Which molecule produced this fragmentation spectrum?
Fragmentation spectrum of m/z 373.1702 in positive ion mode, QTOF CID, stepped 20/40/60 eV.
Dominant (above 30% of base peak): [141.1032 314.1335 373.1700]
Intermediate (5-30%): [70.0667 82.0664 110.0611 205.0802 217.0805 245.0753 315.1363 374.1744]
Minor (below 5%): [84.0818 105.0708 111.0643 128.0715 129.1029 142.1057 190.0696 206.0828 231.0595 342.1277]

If [M+H]+ is correct, the neutral compound is 373.1702 - 1.0073 = 372.1629 Da.
Elemental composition C19H24N4O2S (+2.5 ppm, RDBE 10), picked from 82 formulas within 10 ppm.
Key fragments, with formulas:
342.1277 C18H20N3O2S+, loss of methylamine (CH5N)
314.1335 C17H20N3OS+, loss of C2H5NO
245.0753 C13H13N2OS+, loss of C6H12N2O
217.0805 C12H13N2S+, loss of C7H12N2O2
205.0802 C11H13N2S+, loss of C8H12N2O2
141.1032 C7H13N2O+, loss of C12H12N2OS
110.0611 C6H8NO+, loss of C13H17N3OS
82.0664 C5H8N+, loss of C14H17N3O2S
70.0667 C4H8N+, loss of C15H17N3O2S; pyrrolinium (proline/pyrrolidine immonium)
Cleaved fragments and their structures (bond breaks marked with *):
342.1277 *C(=O)C1CCCN1CC(=O)Nc1ncc(Cc2cccc(C)c2)s1
314.1335 *C1CCCN1CC(=O)Nc1ncc(Cc2cccc(C)c2)s1
245.0753 *CC(=O)Nc1ncc(Cc2cccc(C)c2)s1
205.0802 *Nc1ncc(Cc2cccc(C)c2)s1
Match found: C19H24N4O2S / CNC(=O)C1CCCN1CC(=O)Nc1ncc(Cc2cccc(C)c2)s1
